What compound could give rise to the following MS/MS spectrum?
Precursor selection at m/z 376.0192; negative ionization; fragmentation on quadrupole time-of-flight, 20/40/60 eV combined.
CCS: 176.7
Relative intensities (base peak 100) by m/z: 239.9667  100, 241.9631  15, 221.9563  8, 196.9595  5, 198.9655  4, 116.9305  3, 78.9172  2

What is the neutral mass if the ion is [M-H]-? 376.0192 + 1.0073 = 377.0265 Da.
The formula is C17H16BrNO4 (+0.5 ppm, RDBE 10).
Fragment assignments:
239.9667 C9H7BrNO2-, loss of C8H8O2
221.9563 C9H5BrNO-, loss of C8H10O3
198.9655 C7H6BrNO-, loss of C10H9O3
196.9595 C8H6BrO-, loss of C9H9NO3
Explained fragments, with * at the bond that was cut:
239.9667 *NC(=O)C1Cc2cc(Br)ccc2O1
196.9595 *C1Cc2cc(Br)ccc2O1
Confirmed: COc1cc(CNC(=O)C2Cc3cc(Br)ccc3O2)ccc1O (C17H16BrNO4).
